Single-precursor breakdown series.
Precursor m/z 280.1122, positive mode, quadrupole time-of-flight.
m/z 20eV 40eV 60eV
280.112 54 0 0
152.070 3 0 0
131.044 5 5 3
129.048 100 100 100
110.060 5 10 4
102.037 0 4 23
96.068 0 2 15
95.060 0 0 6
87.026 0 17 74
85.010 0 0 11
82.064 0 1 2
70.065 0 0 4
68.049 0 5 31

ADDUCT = [M+H]+
FRAGMENTS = 129.048 C5H9N2S+; 68.049 C4H6N+
FORMULA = C13H17N3O2S
SMILES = Cc1nc(NC(=O)CCc2c(C)noc2C)sc1C
NAME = 3-(3,5-dimethyl-1,2-oxazol-4-yl)-N-(4,5-dimethyl-1,3-thiazol-2-yl)propanamide
